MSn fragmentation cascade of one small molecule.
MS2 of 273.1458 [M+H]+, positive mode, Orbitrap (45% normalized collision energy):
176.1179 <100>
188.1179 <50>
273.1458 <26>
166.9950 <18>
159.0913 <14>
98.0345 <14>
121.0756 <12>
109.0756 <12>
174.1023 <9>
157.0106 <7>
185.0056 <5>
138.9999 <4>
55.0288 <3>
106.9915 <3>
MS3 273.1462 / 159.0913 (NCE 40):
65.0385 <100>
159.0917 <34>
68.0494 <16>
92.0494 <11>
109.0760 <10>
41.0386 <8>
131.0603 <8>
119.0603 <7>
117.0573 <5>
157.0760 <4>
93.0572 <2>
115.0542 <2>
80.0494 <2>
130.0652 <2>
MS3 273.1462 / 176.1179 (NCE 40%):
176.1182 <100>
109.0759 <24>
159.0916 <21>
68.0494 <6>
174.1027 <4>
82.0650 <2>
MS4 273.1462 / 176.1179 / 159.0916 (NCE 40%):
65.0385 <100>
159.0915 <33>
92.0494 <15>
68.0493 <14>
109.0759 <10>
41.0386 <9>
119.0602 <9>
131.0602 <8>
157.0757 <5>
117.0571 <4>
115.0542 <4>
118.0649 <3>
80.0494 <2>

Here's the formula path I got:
C13H17N6O+, minus C3H6N4O gives C10H11N2+
C13H17N6O+, minus C3H3N3O gives C10H14N3+, minus H3N gives C10H11N2+
{"formula": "C13H16N6O", "smiles": "O=c1[nH]nc(CNc2nc(C3CC3)nc3c2CCC3)[nH]1"}
